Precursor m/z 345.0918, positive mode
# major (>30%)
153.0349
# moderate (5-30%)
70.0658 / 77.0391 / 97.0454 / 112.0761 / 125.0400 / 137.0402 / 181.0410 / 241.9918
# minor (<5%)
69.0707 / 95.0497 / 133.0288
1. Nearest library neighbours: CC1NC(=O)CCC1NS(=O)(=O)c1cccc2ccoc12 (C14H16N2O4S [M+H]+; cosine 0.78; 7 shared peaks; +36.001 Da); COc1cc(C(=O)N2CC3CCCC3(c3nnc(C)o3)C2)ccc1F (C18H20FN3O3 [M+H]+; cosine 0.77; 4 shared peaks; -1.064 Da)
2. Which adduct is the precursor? [M+H]+
3. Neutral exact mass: 344.0842
4. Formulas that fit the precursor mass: C14H17FN2O5S (+0.9 ppm), C11H18F2N2O6S (-2.4 ppm), C9H18ClF5N4S (-4.5 ppm); 102 CHNOPSFCl formulas within 10 ppm
5. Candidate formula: C14H17FN2O5S
6. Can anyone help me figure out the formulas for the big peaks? 153.0349 C8H6FO2+; 112.0761 C6H10NO+; 97.0454 C6H6F+
7. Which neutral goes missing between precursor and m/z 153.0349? C6H12N2O3S
8. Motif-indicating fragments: 77.0391 = phenyl
9. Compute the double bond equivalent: 7
10. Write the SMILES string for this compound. Cc1cc(S(=O)(=O)NCC2(CC(N)=O)CC2)cc(C(=O)O)c1F
11. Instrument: Bruker timsTOF Pro 2
12. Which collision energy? 40 eV
13. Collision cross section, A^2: 180.1
